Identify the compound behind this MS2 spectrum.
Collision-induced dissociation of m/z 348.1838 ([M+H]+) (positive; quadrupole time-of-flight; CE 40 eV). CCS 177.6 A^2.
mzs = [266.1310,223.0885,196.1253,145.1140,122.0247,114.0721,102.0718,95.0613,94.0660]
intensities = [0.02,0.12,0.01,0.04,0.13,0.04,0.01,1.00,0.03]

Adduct [M+H]+ -> M = 348.1838 - 1.0073 = 347.1765 Da
Candidates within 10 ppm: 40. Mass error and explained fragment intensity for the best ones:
C14H23F2N5O3 -1.1 ppm, 100%
C17H22FN5O2 +2.2 ppm, 100%
C12H23ClFN9 +4.7 ppm, 100%
Fragment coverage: C17H22FN5O2 equals C14H23F2N5O3. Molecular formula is C17H22FN5O2 (+2.2 ppm, RDBE 9).
Explaining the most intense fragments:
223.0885 C11H12FN2O2+, loss of C6H11N3
145.1140 C7H14FN2+, loss of C10H9N3O2
122.0247 C6H4NO2+, loss of C11H19FN4
114.0721 C6H9FN+, loss of C11H14N4O2
Solution: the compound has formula C17H22FN5O2 and SMILES c1cc(C(=O)N(C)CC2CC(F)CN2Cc2nccn2C)cnc1O.
